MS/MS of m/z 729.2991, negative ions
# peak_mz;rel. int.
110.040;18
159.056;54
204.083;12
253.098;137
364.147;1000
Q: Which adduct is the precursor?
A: [2M-H]-
Q: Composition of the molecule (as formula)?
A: C21H20FN3O2
Q: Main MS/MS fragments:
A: 364.147 C21H19FN3O2-; 253.098 C15H13N2O2-; 159.056 C9H7N2O-
Q: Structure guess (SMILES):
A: [nH]1c(C(=O)N2CCC(C(=O)Nc3ccc(F)cc3)CC2)cc2ccccc12
Q: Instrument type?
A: Bruker timsTOF Pro 2
Q: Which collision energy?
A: stepped 20/40/60 eV
Q: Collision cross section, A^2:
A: 265.0
